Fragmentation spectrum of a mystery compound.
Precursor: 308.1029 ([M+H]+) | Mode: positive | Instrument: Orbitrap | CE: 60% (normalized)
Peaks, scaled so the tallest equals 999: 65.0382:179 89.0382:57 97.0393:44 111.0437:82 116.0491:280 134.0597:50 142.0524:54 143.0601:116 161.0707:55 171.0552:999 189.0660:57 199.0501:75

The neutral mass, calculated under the [M+H]+ assumption, is 308.1029 - 1.0073 = 307.0956 Da.
Against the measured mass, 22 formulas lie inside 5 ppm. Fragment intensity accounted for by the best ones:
C17H13N3O3 -0.2 ppm, 100%
C11H14N7O2P +3.1 ppm, 100%
C14H14FN3O4 -3.9 ppm, 100%
C10H10FN9O2 +4.8 ppm, 100%
Tie-break: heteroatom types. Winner C17H13N3O3 (-0.2 ppm, RDBE 13); runner-up C11H14N7O2P needs more element kinds.
Main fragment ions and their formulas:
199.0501 C11H7N2O2+, loss of C6H7NO
171.0552 C10H7N2O+, loss of C7H7NO2
143.0601 C9H7N2+, loss of C8H7NO3
89.0382 C7H5+, loss of C10H9N3O3
65.0382 C5H5+, loss of C12H9N3O3
Annotated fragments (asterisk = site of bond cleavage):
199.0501 *C(=O)c1cccc(Oc2cnccn2)c1
171.0552 *c1cccc(Oc2cnccn2)c1
Identified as N-(2-hydroxyphenyl)-3-(pyrazin-2-yloxy)benzamide (C17H13N3O3); SMILES: c1ccc(NC(=O)c2cccc(Oc3cnccn3)c2)c(O)c1
